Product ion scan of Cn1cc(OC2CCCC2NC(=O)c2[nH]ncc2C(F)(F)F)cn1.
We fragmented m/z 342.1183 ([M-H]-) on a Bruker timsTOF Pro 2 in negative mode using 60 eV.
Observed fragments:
weak [<5%] | 82.0163; 97.0392; 110.9992
medium [5-30%] | 133.0010; 135.0174
strong [>30%] | 87.9996; 108.0057; 138.0103
Ion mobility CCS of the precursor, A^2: 172.3
